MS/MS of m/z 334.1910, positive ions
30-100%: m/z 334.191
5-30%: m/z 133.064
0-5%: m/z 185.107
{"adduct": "[M+H]+", "formula": "C21H23N3O", "fragments": "133.064 C9H9O+", "groups": "amide, benzene ring, piperidine, imidazole", "smiles": "Cc1ccc(C(=O)N2CCCC(c3nc4ccccc4[nH]3)C2)cc1C", "name": "2-[1-(3,4-dimethylbenzoyl)piperidin-3-yl]-1H-1,3-benzodiazole", "instrument": "Orbitrap ID-X", "collision_energy": "NCE 20"}
